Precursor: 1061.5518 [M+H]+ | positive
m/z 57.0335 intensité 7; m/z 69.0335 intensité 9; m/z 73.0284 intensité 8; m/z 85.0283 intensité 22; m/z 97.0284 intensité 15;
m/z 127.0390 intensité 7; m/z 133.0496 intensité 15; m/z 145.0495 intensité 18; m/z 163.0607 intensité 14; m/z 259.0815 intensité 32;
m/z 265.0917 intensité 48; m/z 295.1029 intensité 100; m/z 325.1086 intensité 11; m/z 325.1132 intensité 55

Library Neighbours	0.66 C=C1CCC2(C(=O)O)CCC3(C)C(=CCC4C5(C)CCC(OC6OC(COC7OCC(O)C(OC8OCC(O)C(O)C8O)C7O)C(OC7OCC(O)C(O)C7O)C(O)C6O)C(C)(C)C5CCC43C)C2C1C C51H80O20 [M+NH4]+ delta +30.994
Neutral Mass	1060.5454
Formula	C52H84O22
Class	Lipids and lipid-like molecules > Prenol lipids > Terpene glycosides
Np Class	Terpenoids / Triterpenoids
Smiles	CC1(C)CCC2(C(=O)O)C(O)CC3(C)C(=CCC4C5(C)CCC(OC6OC(COC7OCC(O)C(O)C7OC7OCC(O)C(O)C7O)C(O)C(O)C6OC6OC(CO)C(O)C(O)C6O)C(C)(C)C5CCC43C)C2C1
Reported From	Pithecellobium dulce, Albizia inundata
Instrument	Orbitrap ID-X, MSn scans merged into one pseudo-MS2
Collision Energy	merged NCE 15/20/40/60
